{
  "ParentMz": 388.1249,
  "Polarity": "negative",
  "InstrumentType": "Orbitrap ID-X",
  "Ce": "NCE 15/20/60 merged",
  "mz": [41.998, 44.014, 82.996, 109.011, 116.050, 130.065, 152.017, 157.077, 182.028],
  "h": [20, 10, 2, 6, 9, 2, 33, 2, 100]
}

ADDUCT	[M-H]-
FORMULA	C18H20FN5O2S
SMILES	Cc1c(NC(=O)NC(CCO)c2cccs2)nnn1Cc1ccccc1F
